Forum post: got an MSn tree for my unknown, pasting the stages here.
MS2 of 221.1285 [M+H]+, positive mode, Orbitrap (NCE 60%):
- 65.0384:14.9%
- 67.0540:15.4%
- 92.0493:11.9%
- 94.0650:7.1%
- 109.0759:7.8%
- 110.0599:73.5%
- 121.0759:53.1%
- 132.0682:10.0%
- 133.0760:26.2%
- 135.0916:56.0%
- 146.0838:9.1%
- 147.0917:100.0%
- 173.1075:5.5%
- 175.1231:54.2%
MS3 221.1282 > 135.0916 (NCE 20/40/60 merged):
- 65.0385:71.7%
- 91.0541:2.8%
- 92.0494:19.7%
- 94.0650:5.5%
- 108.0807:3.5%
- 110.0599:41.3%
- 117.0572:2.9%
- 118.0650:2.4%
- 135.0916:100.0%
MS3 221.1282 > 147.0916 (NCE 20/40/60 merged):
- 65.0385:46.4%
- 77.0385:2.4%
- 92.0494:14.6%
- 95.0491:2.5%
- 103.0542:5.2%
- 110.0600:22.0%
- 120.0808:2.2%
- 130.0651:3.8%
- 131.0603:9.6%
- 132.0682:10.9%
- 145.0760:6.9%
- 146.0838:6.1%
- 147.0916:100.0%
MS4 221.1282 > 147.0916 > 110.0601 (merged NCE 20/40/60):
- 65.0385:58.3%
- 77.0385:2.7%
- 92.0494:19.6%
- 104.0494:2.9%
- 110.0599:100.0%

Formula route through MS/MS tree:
C12H17N2O2+ -(C4H6O2)-> C8H11N2+
C12H17N2O2+ -(C3H6O2)-> C9H11N2+
Candidate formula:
C12H16N2O2
Compound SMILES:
Cc1ccc(N2CCCC(C(=O)O)C2)nc1
Molecule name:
1-(5-METHYLPYRIDIN-2-YL)PIPERIDINE-3-CARBOXYLIC ACID
